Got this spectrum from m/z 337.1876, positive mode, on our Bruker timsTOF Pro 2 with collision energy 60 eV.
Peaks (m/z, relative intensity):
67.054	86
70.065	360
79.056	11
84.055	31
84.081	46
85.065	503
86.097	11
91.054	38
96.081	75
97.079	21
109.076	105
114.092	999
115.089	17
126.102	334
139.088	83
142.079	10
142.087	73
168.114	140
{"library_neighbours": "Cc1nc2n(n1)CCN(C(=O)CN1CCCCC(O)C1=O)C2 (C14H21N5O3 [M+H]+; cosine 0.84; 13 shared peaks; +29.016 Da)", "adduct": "[M+H]+", "formula": "C16H24N4O4", "smiles": "C1CCCN(CC(=O)N2CCCC(c3noc(C)n3)C2)C(=O)C1O", "name": "3-hydroxy-1-{2-[3-(5-methyl-1,2,4-oxadiazol-3-yl)piperidin-1-yl]-2-oxoethyl}azepan-2-one"}
